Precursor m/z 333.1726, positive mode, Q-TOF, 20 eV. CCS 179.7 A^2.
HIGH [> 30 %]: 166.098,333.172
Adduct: [M+H]+
Formula: C17H21FN4O2
Groups: amide; tertiary amine; benzene ring; pyrrolidine; aryl fluoride
Smiles: n1oc(C2CCN(CC(=O)N(C)Cc3ccccc3F)C2)nc1C
Name: N-[(2-fluorophenyl)methyl]-N-methyl-2-[3-(3-methyl-1,2,4-oxadiazol-5-yl)pyrrolidin-1-yl]acetamide
